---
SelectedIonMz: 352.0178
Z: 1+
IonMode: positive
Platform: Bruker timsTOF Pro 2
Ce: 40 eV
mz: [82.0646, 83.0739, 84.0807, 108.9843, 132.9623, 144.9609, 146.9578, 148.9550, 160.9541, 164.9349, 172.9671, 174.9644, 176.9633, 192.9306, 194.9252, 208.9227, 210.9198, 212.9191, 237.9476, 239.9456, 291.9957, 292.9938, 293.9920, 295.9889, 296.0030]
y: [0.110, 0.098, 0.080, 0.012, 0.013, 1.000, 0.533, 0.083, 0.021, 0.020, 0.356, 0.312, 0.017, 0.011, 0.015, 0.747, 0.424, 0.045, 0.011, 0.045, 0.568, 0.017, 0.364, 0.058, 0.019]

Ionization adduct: [M+H]+
Formula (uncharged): C13H15Cl2NO4S
Can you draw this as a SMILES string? COC(=O)C1CCCCN1S(=O)(=O)c1cc(Cl)ccc1Cl
